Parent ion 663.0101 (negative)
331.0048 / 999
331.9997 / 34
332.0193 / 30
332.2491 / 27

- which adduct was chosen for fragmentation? [2M-H]-
- Anyone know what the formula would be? C12H10F2N2O3S2
- Instrument: Bruker timsTOF Pro 2
- Which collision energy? 20 eV
- CCS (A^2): 229.9
